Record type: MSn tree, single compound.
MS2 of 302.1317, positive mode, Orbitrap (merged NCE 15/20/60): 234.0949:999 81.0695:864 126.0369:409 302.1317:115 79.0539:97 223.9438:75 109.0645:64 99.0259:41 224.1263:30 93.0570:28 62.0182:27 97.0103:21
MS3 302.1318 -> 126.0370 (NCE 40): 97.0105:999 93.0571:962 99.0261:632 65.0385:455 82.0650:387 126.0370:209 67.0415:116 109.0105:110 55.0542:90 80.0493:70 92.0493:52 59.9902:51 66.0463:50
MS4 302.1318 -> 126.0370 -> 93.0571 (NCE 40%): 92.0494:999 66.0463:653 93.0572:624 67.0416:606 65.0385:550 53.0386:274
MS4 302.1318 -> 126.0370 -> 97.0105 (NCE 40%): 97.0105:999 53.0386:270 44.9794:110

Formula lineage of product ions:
C16H20N3OS+ -(C10H12N2O)-> C6H8NS+ -(HS)-> C6H7N+
C16H20N3OS+ -(C10H12N2O)-> C6H8NS+ -(CH3N)-> C5H5S+
- Adduct: [M+H]+
- Suggest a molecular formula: C16H19N3OS
- Top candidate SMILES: O=C(NCC(c1ccsc1)n1cccn1)C1CC=CCC1
